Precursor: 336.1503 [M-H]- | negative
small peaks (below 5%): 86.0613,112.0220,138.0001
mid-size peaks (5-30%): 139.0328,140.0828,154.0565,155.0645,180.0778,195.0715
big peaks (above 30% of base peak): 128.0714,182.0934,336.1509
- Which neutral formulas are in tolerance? C9H22F3N5O5 (+0.8 ppm), C15H23N5O2S (+1.0 ppm), C12H25Cl2N7 (+8.1 ppm), C15H28FNO2S2 (+9.0 ppm), C12H24ClF4N3O (+9.4 ppm); 38 CHNOPSFCl formulas within 10 ppm
- Which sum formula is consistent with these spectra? C15H23N5O2S
- Major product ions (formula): 195.0715 C8H11N4S-; 128.0714 C6H10NO2-; 86.0613 C4H8NO-
- In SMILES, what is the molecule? CC(C)(C)c1cn2nc(NCCC(=O)N3CCOCC3)sc2n1
- Which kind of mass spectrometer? Bruker timsTOF Pro 2
- Energy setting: stepped 20/40/60 eV
- Collision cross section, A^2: 186.6
